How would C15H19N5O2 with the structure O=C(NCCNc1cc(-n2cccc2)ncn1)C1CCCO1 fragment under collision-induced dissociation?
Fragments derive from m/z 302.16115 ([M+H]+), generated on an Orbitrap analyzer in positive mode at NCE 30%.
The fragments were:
M/Z | 71.04909 | 142.08630 | 161.08228 | 187.09796 | 204.12453 | 284.15073 | 302.16147
Abundance | 36 | 66 | 33 | 59 | 12 | 100 | 52
assignment | C4H7O+ | C7H12NO2+ | C8H9N4+ | C10H11N4+ | C10H14N5+ | C15H18N5O+ | C15H20N5O2+
